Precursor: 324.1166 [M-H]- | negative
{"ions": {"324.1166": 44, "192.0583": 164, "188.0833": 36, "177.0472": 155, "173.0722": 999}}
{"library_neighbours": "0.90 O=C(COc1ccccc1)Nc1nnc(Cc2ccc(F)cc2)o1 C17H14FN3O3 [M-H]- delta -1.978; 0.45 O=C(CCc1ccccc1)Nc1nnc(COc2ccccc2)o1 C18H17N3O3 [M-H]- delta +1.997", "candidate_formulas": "C18H16FN3O2 (+3.8 ppm), C10H21ClFN7S (-4.0 ppm), C8H14F3N9O2 (+5.0 ppm); 26 CHNOPSFCl formulas within 5 ppm", "formula": "C18H16FN3O2", "groups": "amide; benzene ring; aryl fluoride", "smiles": "Cc1ccc(CC(=O)Nc2nnc(Cc3ccc(F)cc3)o2)cc1", "instrument": "Orbitrap ID-X", "collision_energy": "NCE 30"}
